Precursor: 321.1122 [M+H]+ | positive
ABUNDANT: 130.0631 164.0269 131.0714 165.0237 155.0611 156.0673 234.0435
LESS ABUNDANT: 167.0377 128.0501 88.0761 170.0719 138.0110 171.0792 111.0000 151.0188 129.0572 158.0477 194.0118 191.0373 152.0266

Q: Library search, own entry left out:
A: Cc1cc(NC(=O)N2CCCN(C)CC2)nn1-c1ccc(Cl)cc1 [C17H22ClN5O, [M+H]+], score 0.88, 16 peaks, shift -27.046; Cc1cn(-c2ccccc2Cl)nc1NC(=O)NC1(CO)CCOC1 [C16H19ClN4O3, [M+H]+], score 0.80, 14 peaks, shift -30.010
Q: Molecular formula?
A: C15H17ClN4O2
Q: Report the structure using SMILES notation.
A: Cc1cc(NC(=O)N2CCOCC2)nn1-c1ccccc1Cl
Q: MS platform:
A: Bruker timsTOF Pro 2
Q: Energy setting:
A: 60 eV
Q: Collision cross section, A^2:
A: 175.6
